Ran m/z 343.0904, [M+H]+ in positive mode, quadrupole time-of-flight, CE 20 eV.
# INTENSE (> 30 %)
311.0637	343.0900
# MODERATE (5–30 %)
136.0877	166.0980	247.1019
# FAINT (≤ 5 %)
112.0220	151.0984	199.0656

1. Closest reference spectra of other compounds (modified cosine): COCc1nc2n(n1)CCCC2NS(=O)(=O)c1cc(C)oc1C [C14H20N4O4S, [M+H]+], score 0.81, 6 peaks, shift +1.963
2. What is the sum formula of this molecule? C13H18N4O3S2
3. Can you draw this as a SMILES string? COCc1nc2n(n1)CCCC2NS(=O)(=O)c1ccc(C)s1
